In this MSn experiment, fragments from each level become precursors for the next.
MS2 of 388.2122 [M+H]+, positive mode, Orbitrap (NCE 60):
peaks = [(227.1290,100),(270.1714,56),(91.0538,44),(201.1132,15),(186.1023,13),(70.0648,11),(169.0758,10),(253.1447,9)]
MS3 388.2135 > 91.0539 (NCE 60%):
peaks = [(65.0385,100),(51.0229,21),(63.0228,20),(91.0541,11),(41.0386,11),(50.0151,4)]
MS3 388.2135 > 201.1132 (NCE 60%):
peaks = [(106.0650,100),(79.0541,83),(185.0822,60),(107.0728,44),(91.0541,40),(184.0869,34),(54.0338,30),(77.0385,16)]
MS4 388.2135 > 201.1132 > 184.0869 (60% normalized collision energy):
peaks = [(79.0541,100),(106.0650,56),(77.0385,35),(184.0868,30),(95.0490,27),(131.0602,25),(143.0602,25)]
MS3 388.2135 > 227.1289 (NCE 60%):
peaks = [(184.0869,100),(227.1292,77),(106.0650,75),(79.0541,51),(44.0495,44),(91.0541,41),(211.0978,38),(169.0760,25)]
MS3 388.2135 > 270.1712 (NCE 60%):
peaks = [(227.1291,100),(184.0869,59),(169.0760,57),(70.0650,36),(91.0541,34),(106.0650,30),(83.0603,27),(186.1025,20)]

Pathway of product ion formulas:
C23H26N5O+ -(C16H19N5O)-> C7H7+
C23H26N5O+ -(C12H13NO)-> C11H13N4+ -(H3N)-> C11H10N3+
C23H26N5O+ -(C10H11NO)-> C13H15N4+
C23H26N5O+ -(C8H6O)-> C15H20N5+
{"formula": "C23H25N5O", "smiles": "Cc1ccc(Nc2ccc(N3CCN(C(=O)Cc4ccccc4)CC3)nn2)cc1"}
